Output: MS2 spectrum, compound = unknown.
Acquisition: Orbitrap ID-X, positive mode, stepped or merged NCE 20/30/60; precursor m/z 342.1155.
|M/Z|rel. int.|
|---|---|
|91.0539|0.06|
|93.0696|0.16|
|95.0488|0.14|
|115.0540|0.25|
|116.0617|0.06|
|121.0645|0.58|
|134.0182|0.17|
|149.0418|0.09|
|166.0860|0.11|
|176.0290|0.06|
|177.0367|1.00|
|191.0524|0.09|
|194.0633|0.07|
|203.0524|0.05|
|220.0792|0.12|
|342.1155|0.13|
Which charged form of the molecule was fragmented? [M+H]+. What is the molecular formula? C19H19NO3S. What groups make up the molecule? amide, benzene ring, furan, thiophene. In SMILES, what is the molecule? CC(Oc1ccccc1)C(=O)NCCc1ccc(-c2ccoc2)s1.
